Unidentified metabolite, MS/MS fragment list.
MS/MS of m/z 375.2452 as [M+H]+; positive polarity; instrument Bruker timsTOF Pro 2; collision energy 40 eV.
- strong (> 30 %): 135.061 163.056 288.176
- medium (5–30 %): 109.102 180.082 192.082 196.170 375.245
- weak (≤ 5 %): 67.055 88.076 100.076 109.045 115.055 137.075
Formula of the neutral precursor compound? C22H31FN2O2
Give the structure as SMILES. C1CCC(CNC(=O)C2(c3cccc(F)c3)CC2)(CN2CCOCC2)CC1
